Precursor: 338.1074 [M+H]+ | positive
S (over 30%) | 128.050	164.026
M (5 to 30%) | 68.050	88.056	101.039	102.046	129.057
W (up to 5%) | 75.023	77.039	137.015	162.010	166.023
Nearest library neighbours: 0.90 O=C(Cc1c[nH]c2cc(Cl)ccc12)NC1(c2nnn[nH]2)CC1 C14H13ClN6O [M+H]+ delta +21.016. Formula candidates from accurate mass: C7H19ClF2N7O2P (+2.0 ppm), C16H17ClFN3O2 (+2.3 ppm), C12H23Cl2F2NO3 (-6.5 ppm), C17H20FNOS2 (+9.2 ppm); 74 CHNOPSFCl formulas within 10 ppm. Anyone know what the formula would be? C16H17ClFN3O2. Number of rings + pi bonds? 9. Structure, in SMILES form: NC(=O)C1CC(F)CN1C(=O)CCn1ccc2cc(Cl)ccc21. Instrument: Bruker timsTOF Pro 2. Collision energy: 60 eV. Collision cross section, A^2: 172.7.
